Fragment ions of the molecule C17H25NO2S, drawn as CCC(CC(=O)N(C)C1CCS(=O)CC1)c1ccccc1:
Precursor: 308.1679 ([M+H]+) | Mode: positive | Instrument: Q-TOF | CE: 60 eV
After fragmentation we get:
62.9904, 37 <CH3OS+>
65.0391, 31 <C5H5+>
70.0656, 334 <C4H8N+>
73.0110, 36 <C3H5S+>
84.0813, 36 <C5H10N+>
89.0059, 69 <C3H5OS+>
91.0547, 1000 <C7H7+>
99.0274, 37 <C5H7S+>
110.9901, 24 <C5H3OS+>
117.0375, 76 <C5H9OS+>
130.0690, 32 <C6H12NS+>
